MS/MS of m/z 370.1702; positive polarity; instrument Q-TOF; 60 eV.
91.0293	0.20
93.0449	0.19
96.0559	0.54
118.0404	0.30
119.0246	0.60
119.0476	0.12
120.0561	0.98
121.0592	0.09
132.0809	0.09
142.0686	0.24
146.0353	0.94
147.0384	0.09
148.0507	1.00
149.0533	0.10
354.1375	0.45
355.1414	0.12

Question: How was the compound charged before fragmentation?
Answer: [M+H]+
Question: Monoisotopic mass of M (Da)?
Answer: 369.1623
Question: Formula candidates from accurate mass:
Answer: C19H23N5OS (+1.6 ppm), C18H25ClFN3O2 (+2.7 ppm), C24H20FN3 (-3.3 ppm), C14H29FN3O3PS (-6.0 ppm), C8H20F5N9O2 (-8.4 ppm); 63 CHNOPSFCl formulas within 10 ppm
Question: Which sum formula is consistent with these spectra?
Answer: C19H23N5OS
Question: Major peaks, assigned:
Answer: 148.0507 C7H6N3O+; 146.0353 C7H4N3O+; 120.0561 C6H6N3+
Question: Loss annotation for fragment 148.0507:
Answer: C12H18N2S
Question: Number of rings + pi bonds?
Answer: 11
Question: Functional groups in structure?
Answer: amide, pyridine, piperidine, thiazole
Question: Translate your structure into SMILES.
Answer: CC(C)(C)c1csc(C2CCN(C(=O)c3ccc4nncn4c3)CC2)n1
